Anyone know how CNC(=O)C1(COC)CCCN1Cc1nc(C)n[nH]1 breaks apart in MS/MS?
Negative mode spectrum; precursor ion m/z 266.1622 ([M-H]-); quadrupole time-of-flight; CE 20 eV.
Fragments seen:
111.0672 [5.1]
112.0759 [3.4]
139.0869 [2.0]
171.1134 [64.7]
177.1136 [10.2]
234.1354 [34.9]
266.1624 [100.0]
Ion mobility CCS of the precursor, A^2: 163.8
